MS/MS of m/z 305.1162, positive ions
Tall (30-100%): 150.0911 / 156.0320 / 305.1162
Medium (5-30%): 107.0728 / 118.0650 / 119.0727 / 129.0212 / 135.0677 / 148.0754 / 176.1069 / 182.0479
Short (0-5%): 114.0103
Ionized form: [M+H]+
What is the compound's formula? C15H17ClN4O
Single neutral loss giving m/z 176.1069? C4H4ClN3
2D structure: c1nc(N2CCN(c3cccc(OC)c3)CC2)ncc1Cl
Which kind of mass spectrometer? Orbitrap ID-X
Energy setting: NCE 20/45/60 merged
